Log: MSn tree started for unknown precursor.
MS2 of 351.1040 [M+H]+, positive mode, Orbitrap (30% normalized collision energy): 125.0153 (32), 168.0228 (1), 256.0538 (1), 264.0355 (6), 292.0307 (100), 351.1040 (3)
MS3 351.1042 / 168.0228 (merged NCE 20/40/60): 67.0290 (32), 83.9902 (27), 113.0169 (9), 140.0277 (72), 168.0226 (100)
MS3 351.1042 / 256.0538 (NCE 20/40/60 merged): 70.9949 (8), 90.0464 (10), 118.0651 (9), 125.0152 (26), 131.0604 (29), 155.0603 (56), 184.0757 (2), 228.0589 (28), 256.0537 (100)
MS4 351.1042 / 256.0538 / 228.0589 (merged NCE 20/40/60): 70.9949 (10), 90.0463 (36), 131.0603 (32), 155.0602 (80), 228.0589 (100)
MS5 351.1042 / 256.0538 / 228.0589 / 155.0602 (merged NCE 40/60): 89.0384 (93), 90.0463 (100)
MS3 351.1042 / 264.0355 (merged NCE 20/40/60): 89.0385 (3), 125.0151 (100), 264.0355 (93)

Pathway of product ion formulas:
C16H20ClN4OS+, minus C10H14ClN gives C6H6N3OS+
C16H20ClN4OS+, minus C3H10ClN gives C13H10N3OS+, minus CO gives C12H10N3S+
C16H20ClN4OS+, minus C4H9NO gives C12H11ClN3S+
{"formula": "C16H19ClN4OS", "class": "Organosulfur compounds > Thioethers > Aryl thioethers", "smiles": "CCCNC(=O)CSc1cc(NCc2ccc(Cl)cc2)ncn1"}
